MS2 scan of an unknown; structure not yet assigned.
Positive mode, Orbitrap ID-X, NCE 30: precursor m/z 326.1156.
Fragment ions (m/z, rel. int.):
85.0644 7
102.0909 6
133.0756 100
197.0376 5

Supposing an [M+H]+ ion, M works out to 326.1156 - 1.0073 = 325.1083 Da.
28 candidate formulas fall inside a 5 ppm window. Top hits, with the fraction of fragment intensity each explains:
C15H12FN7O -1.3 ppm, 100%
C14H19N3O4S -4.0 ppm, 100%
C10H15N9O2S +4.3 ppm, 100%
C12H13F2N7O2 -4.8 ppm, 100%
NOTE: C14H19N3O4S and C15H12FN7O tie on coverage -> reporting C14H19N3O4S (-4.0 ppm, RDBE 7)
Assign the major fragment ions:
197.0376 C8H9N2O2S+, loss of C6H11NO2
133.0756 C8H9N2+, loss of C6H11NO4S
102.0909 C5H12NO+, loss of C9H8N2O3S
85.0644 C5H9O+, loss of C9H11N3O3S
Substructure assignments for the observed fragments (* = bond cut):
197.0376 *CN1c2ccccc2N(C)S1(=O)=O
102.0909 *NCC1CCCO1
85.0644 *CC1CCCO1
These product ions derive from CN1c2ccccc2N(CC(=O)NCC2CCCO2)S1(=O)=O, molecular formula C14H19N3O4S.
